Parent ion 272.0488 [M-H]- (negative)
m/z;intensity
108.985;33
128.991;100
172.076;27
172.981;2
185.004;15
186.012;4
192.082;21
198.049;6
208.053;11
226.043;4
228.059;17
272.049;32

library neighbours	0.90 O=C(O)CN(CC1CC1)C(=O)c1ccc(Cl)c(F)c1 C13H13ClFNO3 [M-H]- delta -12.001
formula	C12H13ClFNO3
fragments	172.076 C11H10NO-, 128.991 C6H3ClF-, 108.985 C6H2Cl-
groups	carboxylic acid; amide; benzene ring; aryl fluoride; aryl chloride
smiles	CCC(C(=O)O)N(C)C(=O)c1ccc(Cl)c(F)c1
instrument	Orbitrap ID-X
collision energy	stepped or merged NCE 20/30/60
